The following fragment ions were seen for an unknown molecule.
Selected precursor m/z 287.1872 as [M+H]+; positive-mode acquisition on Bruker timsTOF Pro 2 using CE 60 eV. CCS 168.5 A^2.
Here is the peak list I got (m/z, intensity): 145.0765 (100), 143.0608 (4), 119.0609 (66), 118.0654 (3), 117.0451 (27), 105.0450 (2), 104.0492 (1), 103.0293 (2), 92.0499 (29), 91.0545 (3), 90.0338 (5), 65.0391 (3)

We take [M+H]+, so the intact neutral weighs 287.1872 - 1.0073 = 286.1799 Da.
11 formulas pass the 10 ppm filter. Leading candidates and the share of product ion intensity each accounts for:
C16H22N4O +2.0 ppm, 99%
C13H23FN4O2 -2.0 ppm, 15%
C14H27N2O2P -3.8 ppm, 14%
C9H19FN10 +7.4 ppm, 46%
The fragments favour C16H22N4O (+2.0 ppm; RDBE 8).
Formulas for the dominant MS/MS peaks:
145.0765 C9H9N2+, loss of C7H14N2O
143.0608 C9H7N2+, loss of C7H16N2O
119.0609 C7H7N2+, loss of C9H16N2O
118.0654 C8H8N+, loss of C8H15N3O
117.0451 C7H5N2+, loss of C9H18N2O
92.0499 C6H6N+, loss of C10H17N3O
91.0545 C7H7+, loss of C9H16N4O
Portions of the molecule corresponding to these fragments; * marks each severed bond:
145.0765 *Cc1cn2c(C)cccc2n1
143.0608 *Cc1cn2c(C)cccc2n1
119.0609 *c1cn2c(*)cccc2n1
117.0451 *c1cn2c(*)cccc2n1
Solution: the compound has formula C16H22N4O and SMILES Cc1cccc2nc(CNC3(C(N)=O)CCCCC3)cn12.
